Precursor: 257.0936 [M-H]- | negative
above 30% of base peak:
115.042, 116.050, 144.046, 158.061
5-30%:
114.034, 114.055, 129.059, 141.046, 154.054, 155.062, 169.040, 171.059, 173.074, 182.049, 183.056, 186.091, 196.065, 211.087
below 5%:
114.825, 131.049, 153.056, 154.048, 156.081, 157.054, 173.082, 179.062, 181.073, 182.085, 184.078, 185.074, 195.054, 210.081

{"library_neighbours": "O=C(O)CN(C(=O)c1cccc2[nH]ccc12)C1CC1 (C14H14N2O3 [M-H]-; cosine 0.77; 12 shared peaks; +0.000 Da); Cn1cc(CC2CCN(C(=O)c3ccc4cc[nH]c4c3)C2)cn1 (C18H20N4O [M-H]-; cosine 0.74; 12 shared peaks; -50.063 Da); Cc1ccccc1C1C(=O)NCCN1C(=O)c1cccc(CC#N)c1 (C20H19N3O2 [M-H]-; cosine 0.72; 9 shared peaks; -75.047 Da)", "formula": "C14H14N2O3", "fragments": "158.061 C10H8NO-, 154.054 C10H6N2-, 144.046 C9H6NO-, 116.050 C8H6N-, 115.042 C8H5N-", "smiles": "O=C(O)CN(C(=O)c1ccc2[nH]ccc2c1)C1CC1", "name": "2-[N-cyclopropyl-1-(1H-indol-5-yl)formamido]acetic acid", "instrument": "Bruker timsTOF Pro 2", "collision_energy": "40 eV", "ccs": "240.9"}
